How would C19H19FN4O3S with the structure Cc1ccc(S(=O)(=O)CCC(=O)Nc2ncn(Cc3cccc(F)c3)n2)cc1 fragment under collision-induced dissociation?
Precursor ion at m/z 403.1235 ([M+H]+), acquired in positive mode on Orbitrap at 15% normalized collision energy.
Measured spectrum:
mz,intensity,formula
403.1237,76,C19H20FN4O3S+
247.0994,43,C12H12FN4O+
211.0427,51,C10H11O3S+
193.0887,100,C9H10FN4+
139.0213,84,C7H7OS+
